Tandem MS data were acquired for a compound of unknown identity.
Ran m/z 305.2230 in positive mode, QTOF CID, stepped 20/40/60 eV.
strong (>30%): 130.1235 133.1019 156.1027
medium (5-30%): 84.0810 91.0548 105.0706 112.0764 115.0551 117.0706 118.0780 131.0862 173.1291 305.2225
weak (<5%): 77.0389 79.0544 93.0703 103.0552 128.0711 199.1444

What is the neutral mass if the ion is [M+H]+? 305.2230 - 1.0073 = 304.2157 Da.
Tolerance 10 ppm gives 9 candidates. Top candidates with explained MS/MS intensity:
C15H29FN2O3 -1.6 ppm, 45%
C18H28N2O2 +2.1 ppm, 100%
C15H32N2O2S -9.0 ppm, 45%
Top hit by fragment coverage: C18H28N2O2 [+2.1 ppm, RDBE 6]
Formulas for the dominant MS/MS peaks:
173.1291 C8H17N2O2+, loss of C10H12
156.1027 C8H14NO2+, loss of C10H15N
133.1019 C10H13+, loss of C8H16N2O2
131.0862 C10H11+, loss of C8H18N2O2
130.1235 C7H16NO+, loss of C11H13NO
105.0706 C8H9+, loss of C10H20N2O2
84.0810 C5H10N+, loss of C13H19NO2
Possible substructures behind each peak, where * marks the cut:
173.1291 *NC(=O)N1CCC(COCC)C1
156.1027 *C(=O)N1CCC(COCC)C1
133.1019 *C(C)c1cc(C)ccc1C
131.0862 *C(C)c1cc(C)ccc1C
Compound: CCOCC1CCN(C(=O)NC(C)c2cc(C)ccc2C)C1; Formula: C18H28N2O2
